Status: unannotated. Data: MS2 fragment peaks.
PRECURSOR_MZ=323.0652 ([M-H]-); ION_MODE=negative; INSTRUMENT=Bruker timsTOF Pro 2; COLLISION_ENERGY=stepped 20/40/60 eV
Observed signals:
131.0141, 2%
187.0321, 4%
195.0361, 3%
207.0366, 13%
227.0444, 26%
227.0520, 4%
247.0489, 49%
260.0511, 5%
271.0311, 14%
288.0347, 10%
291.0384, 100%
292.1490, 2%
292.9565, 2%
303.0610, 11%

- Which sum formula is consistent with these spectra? C15H11F3N2O3
- Structural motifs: ester; amide; methoxy; benzene ring; pyridine; aryl fluoride
- What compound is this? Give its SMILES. c1c(F)cncc1C(=O)NC(C(=O)OC)c1ccc(F)cc1F
